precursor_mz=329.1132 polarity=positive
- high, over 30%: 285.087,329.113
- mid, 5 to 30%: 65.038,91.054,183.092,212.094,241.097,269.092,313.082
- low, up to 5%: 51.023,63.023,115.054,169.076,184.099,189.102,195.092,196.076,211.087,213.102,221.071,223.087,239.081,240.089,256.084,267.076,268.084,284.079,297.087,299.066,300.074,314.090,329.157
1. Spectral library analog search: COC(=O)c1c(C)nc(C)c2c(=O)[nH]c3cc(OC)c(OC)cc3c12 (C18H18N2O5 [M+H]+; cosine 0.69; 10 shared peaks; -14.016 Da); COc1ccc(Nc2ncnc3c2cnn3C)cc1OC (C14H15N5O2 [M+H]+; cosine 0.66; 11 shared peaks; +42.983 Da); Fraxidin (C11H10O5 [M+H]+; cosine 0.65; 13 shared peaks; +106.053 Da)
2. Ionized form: [M+H]+
3. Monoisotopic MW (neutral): 328.1059
4. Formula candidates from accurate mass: C17H16N2O5 (0.0 ppm), C9H20N4O7S (+2.0 ppm), C18H12N6O (-4.1 ppm), C13H23F2O3PS (-4.4 ppm); 34 CHNOPSFCl formulas within 5 ppm
5. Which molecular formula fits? C17H16N2O5
6. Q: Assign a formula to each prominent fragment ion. 313.082 C16H13N2O5+, 285.087 C15H13N2O4+, 269.092 C15H13N2O3+
7. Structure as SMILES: COc1cc2nc(O)c3c(C)nc(C)c(C(=O)O)c3c2cc1OC
8. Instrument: Orbitrap ID-X, MSn scans merged into one pseudo-MS2
9. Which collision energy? NCE 20/40/60 merged
